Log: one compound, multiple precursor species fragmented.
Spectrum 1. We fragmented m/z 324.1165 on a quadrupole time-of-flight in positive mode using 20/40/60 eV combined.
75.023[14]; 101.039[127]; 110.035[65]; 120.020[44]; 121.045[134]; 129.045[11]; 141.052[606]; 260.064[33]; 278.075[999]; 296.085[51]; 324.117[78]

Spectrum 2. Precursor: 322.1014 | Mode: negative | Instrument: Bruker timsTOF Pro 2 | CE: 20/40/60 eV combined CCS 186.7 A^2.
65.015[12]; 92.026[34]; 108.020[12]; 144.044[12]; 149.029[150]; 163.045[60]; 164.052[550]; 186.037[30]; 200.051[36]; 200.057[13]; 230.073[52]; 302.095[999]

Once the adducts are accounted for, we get 323.1092 from 324.1165 as [M+H]+, 323.1087 from 322.1014 as [M-H]-.
- Give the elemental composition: C15H15F2N3O3
- Assign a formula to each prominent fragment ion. from the [M+H]+ precursor, 296.085 C13H12F2N3O3+; 278.075 C13H10F2N3O2+; 141.052 C8H7F2+; 110.035 C4H4N3O+; 101.039 C8H5+
- Inferred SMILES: CCOC(=O)c1cc(NC(=O)C(C)c2c(F)cccc2F)[nH]n1
